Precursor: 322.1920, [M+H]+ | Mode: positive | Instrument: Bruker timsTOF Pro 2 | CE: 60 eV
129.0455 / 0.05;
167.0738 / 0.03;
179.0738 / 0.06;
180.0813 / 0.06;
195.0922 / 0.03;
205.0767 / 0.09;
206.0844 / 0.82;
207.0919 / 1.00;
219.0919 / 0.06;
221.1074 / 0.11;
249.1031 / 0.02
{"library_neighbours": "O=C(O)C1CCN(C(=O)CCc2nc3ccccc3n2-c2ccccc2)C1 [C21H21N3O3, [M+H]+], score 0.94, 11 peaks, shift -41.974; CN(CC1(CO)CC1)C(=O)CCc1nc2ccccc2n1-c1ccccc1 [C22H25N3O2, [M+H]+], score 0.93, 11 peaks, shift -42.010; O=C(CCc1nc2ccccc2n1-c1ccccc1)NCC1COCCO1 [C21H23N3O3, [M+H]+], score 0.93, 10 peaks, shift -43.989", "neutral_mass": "321.1841", "candidate_formulas": "C20H23N3O (+1.9 ppm), C19H28ClNO (-3.8 ppm), C14H28ClN3O3 (+8.7 ppm); 17 CHNOPSFCl formulas within 10 ppm", "formula": "C20H23N3O", "fragments": "221.1074 C15H13N2+, 219.0919 C15H11N2+, 207.0919 C14H11N2+, 206.0844 C14H10N2+, 205.0767 C14H9N2+, 129.0455 C8H5N2+", "smiles": "CCC(C)NC(=O)CCc1nc2ccccc2n1-c1ccccc1"}
